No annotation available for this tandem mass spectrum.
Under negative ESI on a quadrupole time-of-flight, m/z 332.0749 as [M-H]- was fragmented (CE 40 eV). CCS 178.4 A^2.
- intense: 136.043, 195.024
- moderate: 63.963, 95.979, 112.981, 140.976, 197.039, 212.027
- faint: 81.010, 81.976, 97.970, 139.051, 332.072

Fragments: 197.039 C8H9N2O2S-, 195.024 C8H7N2O2S-, 136.043 C4H10NO2S-, 95.979 C3N2S-, 63.963 O2S-
Formula: C12H19N3O4S2
Rdbe: 5
Groups: amide, sulfonamide, thiazole
Smiles: CC(C)(C)NS(=O)(=O)c1cnc(NC(=O)C2CCCO2)s1
Name: (2R)-N-[5-(tert-butylsulfamoyl)-1,3-thiazol-2-yl]oxolane-2-carboxamide
